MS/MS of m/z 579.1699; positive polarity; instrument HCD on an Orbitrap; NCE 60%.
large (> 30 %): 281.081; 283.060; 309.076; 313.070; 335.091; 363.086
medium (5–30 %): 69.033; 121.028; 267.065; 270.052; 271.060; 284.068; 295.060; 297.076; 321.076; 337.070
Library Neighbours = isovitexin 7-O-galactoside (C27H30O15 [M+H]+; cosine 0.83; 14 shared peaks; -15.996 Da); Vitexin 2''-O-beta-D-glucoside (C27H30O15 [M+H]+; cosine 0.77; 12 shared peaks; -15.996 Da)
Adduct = [M+H]+
Candidate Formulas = C22H36Cl2F3N4O2PS (+0.1 ppm), C30H34ClF2O3PS (+0.6 ppm), C16H32F2N2O18 (+1.4 ppm), C27H30O14 (-1.6 ppm), C17H32F5N4O8PS (+4.8 ppm); 397 CHNOPSFCl formulas within 5 ppm
Formula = C27H30O14
Rdbe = 13
Class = Phenylpropanoids and polyketides > Flavonoids > Flavonoid glycosides
Smiles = CC1OC(Oc2cc(O)c3c(=O)cc(-c4ccc(O)cc4)oc3c2C2OC(CO)C(O)C(O)C2O)C(O)C(O)C1O
